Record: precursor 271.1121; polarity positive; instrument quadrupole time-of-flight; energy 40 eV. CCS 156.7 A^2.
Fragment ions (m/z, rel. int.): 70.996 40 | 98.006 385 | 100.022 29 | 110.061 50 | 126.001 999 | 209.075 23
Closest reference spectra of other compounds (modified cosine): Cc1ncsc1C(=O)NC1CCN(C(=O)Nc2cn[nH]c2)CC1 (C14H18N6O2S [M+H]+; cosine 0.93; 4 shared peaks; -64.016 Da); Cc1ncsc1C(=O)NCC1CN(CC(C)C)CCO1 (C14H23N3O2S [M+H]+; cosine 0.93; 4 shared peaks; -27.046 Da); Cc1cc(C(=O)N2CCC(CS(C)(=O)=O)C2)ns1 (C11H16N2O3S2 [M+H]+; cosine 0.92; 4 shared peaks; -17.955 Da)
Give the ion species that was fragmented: [M+H]+
Suggest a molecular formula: C12H18N2O3S
Name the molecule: [3-methoxy-1-(5-methyl-1,2-thiazole-3-carbonyl)piperidin-3-yl]methanol
Structure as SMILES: COC1(CO)CCCN(C(=O)c2cc(C)sn2)C1
